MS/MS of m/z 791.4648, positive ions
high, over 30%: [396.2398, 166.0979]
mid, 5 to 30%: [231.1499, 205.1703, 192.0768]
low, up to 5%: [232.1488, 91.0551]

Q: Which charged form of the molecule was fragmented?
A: [2M+H]+
Q: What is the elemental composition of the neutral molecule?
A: C22H29N5O2
Q: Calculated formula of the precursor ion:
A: C44H59N10O4+
Q: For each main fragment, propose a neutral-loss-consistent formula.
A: 396.2398 C22H30N5O2+; 231.1499 C14H19N2O+; 205.1703 C13H21N2+; 192.0768 C9H10N3O2+; 166.0979 C8H12N3O+
Q: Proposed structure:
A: CN(C)C(=O)c1cc(NC(=O)NCC2CCCN(Cc3ccccc3)C2)ccn1
Q: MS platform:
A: Bruker timsTOF Pro 2
Q: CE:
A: 20/40/60 eV combined
Q: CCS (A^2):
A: 274.6
